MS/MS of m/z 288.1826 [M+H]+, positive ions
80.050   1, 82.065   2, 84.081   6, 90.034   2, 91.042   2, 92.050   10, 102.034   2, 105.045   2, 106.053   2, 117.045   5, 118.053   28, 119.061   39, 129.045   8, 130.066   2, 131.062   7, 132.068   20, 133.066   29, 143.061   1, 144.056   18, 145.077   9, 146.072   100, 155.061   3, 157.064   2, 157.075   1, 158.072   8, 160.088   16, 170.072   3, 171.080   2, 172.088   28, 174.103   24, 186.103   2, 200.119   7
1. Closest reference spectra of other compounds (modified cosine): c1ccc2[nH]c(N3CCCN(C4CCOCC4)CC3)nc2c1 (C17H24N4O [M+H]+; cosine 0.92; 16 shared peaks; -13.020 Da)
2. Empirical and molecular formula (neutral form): C15H21N5O
3. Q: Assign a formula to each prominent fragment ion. 174.103 C10H12N3+; 172.088 C10H10N3+; 146.072 C8H8N3+; 119.061 C7H7N2+; 118.053 C7H6N2+
4. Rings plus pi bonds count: 8
5. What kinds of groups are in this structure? amide, tertiary amine, benzene ring, imidazole
6. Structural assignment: CC(C(N)=O)N1CCCN(c2nc3ccccc3[nH]2)CC1
7. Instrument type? Bruker timsTOF Pro 2
8. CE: 60 eV
9. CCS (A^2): 163.6
